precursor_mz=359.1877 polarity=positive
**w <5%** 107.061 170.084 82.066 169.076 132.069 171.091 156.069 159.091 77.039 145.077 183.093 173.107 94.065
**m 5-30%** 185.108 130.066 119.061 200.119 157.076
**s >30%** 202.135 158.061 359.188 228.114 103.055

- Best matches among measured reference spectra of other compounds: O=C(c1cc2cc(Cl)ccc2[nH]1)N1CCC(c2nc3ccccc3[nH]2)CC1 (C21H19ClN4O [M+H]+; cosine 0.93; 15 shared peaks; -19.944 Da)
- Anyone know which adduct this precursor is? [M+H]+
- Which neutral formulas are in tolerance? C10H25F2N8O2P (-0.5 ppm), C16H32F2O2S2 (-2.1 ppm), C14H26F4N4S (-2.8 ppm), C22H22N4O (+3.0 ppm), C12H20F2N10O (+4.1 ppm); 58 CHNOPSFCl formulas within 10 ppm
- What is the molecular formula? C22H22N4O
- Precursor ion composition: C22H23N4O+
- Determine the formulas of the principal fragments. 228.114 C13H14N3O+; 202.135 C12H16N3+; 158.061 C10H8NO+
- SMILES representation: [nH]1c(C2CCN(C(=O)c3cc4ccc(C)cc4[nH]3)CC2)nc2ccccc12
- MS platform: Bruker timsTOF Pro 2
- Energy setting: 20/40/60 eV combined
- Collision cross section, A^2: 191.0
